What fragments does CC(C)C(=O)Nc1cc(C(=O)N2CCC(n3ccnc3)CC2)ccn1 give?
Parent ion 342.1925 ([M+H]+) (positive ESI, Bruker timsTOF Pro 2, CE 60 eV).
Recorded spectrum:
s >30% | 150.0669 [C7H8N3O+]; 121.0404 [C6H5N2O+]; 191.0823 [C10H11N2O2+]; 93.0458 [C5H5N2+]; 204.1139 [C11H14N3O+]; 108.0695 [C6H8N2+]; 163.0876 [C9H11N2O+]
m 5-30% | 135.0923 [C8H11N2+]
